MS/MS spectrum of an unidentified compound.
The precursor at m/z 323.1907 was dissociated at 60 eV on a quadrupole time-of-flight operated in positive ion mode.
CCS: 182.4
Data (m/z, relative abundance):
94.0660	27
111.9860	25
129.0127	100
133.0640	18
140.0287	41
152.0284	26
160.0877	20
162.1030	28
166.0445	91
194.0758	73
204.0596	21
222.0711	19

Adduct [M+H]+ -> M = 323.1907 - 1.0073 = 322.1834 Da
The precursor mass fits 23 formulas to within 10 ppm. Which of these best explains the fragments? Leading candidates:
C16H26N4OS +2.1 ppm, 100%
C14H28FN2O3P +3.9 ppm, 81%
C13H24F2N4O3 +5.5 ppm, 77%
With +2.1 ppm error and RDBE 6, C16H26N4OS fits the fragments better than the alternatives.
Breaking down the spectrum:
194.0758 C9H12N3S+, loss of C7H15NO
166.0445 C7H8N3S+, loss of C9H19NO
162.1030 C9H12N3+, loss of C7H15NOS
140.0287 C5H6N3S+, loss of C11H21NO
94.0660 C6H8N+, loss of C10H19N3OS
Product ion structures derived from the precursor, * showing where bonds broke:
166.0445 *N(*)c1ccc(SC(C)C)nn1
162.1030 *c1ccc(N2CCCC(*)C2)nn1
The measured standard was 1-[6-(propan-2-ylsulfanyl)pyridazin-3-yl]-N-propylpiperidine-3-carboxamide (C16H26N4OS), SMILES CCCNC(=O)C1CCCN(c2ccc(SC(C)C)nn2)C1.
